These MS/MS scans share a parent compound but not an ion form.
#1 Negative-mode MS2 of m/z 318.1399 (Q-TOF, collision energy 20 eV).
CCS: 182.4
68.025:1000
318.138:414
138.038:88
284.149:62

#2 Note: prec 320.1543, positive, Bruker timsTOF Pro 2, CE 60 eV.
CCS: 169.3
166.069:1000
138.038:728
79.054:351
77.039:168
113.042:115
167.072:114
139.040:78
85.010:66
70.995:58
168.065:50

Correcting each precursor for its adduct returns 319.1472 from 318.1399 as [M-H]-; 319.1470 from 320.1543 as [M+H]+.
{"formula": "C15H21N5OS", "fragments": "from the [M-H]- precursor, 138.038 C7H8NS-; 68.025 C2H2N3-", "smiles": "CC(NC(=O)CCCn1cncn1)c1nc2c(s1)CCCC2"}
